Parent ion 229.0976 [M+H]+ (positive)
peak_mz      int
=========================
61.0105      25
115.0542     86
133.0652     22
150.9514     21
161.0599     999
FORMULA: C13H12N2O2
PRECURSOR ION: C13H13N2O2+
FRAGMENTS: 161.0599 C10H9O2+; 115.0542 C9H7+
SMILES: O=C(O)C=Cc1ccc(Cn2ccnc2)cc1
NAME: ozagrel
INSTRUMENT: Orbitrap ID-X
COLLISION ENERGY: 30% (normalized)
